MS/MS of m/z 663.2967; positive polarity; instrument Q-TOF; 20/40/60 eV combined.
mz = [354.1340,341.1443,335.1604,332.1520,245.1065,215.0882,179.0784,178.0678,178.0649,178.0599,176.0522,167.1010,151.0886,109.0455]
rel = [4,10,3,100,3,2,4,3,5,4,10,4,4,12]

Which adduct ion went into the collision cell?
[2M+H]+
What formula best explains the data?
C16H18FN5O2
State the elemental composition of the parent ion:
C32H37F2N10O4+
Main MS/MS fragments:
332.1520 C16H19FN5O2+
Structure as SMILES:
O=C(c1cn(Cc2cccc(F)c2)nn1)N1CCOC2CNCC21
